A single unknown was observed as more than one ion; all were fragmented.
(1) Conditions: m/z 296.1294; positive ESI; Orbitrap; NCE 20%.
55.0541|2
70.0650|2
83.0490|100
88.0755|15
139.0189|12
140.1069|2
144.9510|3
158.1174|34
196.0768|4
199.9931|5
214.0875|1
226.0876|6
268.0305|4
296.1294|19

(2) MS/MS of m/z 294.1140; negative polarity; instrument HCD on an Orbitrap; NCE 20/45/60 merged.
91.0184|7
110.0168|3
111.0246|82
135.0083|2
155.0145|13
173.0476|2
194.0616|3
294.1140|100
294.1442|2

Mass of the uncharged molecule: 295.1221 from 296.1294 as [M+H]+; 295.1213 from 294.1140 as [M-H]-.
- Composition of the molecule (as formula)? C15H18FNO4
- Which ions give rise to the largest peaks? from the [M+H]+ precursor, 226.0876 C11H13FNO3+, 158.1174 C8H16NO2+, 139.0189 C7H4FO2+, 88.0755 C4H10NO+, 83.0490 C5H7O+
- Structure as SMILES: O=C(c1c(O)cccc1F)N1CC(C)OC2(CCOC2)C1
